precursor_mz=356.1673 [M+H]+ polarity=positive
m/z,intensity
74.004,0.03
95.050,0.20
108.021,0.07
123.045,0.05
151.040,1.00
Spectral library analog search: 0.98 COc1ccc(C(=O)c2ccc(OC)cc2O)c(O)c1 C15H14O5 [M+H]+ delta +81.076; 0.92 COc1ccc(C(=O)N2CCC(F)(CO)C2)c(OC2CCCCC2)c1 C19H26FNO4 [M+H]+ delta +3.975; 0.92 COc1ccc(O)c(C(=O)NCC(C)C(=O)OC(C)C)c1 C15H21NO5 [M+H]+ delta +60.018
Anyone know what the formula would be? C18H23F2NO4
Any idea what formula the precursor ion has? C18H24F2NO4+
Major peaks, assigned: 151.040 C8H7O3+
Give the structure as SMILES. N1(C(=O)c2ccc(OC)cc2OC2CCCC2)CCOC(C(F)F)C1
MS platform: Bruker timsTOF Pro 2
CE: 60 eV
Collision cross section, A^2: 180.9
